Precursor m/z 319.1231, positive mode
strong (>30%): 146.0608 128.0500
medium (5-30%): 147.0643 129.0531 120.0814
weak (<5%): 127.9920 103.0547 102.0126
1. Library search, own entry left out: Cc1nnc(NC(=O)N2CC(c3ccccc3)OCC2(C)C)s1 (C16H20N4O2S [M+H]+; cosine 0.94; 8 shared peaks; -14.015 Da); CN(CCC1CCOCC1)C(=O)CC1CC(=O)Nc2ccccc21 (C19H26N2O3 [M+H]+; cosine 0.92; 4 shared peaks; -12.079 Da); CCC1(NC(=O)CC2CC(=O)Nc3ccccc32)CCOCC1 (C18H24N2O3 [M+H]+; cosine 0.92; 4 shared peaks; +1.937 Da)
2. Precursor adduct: [M+H]+
3. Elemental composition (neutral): C15H18N4O2S
4. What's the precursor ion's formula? C15H19N4O2S+
5. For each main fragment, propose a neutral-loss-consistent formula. 146.0608 C9H8NO+; 128.0500 C9H6N+; 127.9920 C3H2N3OS+; 120.0814 C8H10N+; 103.0547 C8H7+; 102.0126 C2H4N3S+
6. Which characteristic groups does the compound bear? urea; benzene ring; morpholine
7. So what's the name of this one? 5,5-dimethyl-2-phenyl-N-(1,3,4-thiadiazol-2-yl)morpholine-4-carboxamide
8. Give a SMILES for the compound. CC1(C)COC(c2ccccc2)CN1C(=O)Nc1nncs1
9. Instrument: Bruker timsTOF Pro 2
10. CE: 40 eV
11. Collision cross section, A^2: 166.0
